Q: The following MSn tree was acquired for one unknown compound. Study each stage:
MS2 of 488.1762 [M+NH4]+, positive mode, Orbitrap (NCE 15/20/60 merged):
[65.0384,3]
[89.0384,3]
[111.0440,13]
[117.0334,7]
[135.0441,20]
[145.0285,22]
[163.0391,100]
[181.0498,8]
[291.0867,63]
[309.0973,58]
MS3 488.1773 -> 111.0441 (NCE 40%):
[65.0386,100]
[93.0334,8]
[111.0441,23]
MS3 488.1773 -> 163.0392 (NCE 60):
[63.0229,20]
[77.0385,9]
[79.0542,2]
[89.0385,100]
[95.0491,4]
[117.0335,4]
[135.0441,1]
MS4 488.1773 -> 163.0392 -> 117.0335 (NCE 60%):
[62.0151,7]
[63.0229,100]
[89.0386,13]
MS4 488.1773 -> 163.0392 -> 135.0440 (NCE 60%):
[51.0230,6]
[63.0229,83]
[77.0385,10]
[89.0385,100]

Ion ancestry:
C21H30NO12+ -(C15H23NO10)-> C6H7O2+
C21H30NO12+ -(C12H23NO9)-> C9H7O3+ -(CH2O2)-> C8H5O+
C21H30NO12+ -(C12H23NO9)-> C9H7O3+ -(CO)-> C8H7O2+
Elemental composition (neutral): C21H26O12
What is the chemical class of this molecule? Hydroxycinnamic acids and derivatives
Proposed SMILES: O=C(C=Cc1ccc(O)c(O)c1)OC1C(O)C=CC(OC2OC(CO)C(O)C(O)C2O)C1O
